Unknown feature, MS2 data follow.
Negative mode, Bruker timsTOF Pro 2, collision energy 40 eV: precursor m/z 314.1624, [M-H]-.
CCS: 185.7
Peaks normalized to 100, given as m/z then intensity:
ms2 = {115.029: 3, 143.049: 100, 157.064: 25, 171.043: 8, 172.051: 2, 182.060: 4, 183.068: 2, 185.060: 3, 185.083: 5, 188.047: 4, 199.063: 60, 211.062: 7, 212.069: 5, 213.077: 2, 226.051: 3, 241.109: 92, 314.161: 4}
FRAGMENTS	241.109 C13H13N4O-, 211.062 C11H7N4O-, 199.063 C10H7N4O-, 157.064 C11H9O-, 143.049 C10H7O-
FORMULA	C16H21N5O2
RDBE	9
SMILES	c1(C(=O)N(CCC)CC(=O)N(C)C)ccc(-c2ncn[nH]2)cc1
